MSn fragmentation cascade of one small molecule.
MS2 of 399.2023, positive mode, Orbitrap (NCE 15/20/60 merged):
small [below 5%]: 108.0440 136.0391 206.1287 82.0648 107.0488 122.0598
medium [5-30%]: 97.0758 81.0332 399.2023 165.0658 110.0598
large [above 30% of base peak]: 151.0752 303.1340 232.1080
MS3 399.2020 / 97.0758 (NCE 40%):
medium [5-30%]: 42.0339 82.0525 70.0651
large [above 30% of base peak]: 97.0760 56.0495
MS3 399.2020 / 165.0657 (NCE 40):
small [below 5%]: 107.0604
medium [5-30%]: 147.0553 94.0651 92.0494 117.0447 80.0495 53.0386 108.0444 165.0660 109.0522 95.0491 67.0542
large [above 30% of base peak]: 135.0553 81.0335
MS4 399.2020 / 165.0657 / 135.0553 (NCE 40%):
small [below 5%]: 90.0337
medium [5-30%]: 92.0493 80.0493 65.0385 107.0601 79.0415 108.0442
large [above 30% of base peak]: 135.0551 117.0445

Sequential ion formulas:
C21H27N4O4+, minus C16H18N2O4 gives C5H9N2+
C21H27N4O4+, minus C13H18N2O2 gives C8H9N2O2+, minus CH2O gives C7H7N2O+
Adduct	[M+H]+
Formula	C21H26N4O4
Smiles	COc1ccc(CNC(=O)NCC(c2ccco2)n2nc(C)cc2C)cc1OC
